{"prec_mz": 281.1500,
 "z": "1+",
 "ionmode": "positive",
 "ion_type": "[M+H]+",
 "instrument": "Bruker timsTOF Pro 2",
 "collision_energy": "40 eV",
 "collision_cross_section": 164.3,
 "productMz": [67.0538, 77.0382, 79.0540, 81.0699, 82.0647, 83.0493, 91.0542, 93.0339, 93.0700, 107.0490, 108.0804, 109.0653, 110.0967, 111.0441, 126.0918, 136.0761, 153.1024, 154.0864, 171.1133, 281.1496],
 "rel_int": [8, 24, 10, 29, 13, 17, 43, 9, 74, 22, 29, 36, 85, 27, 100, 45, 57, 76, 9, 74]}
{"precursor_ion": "C14H21N2O4+", "fragments": "154.0864 C8H12NO2+; 126.0918 C7H12NO+; 110.0967 C7H12N+", "formula": "C14H20N2O4", "groups": "carboxylic acid, alcohol, urea, pyrrolidine", "smiles": "O=C(NC1CC2(C(=O)O)CC12)N1CCC2CCC(O)C21"}
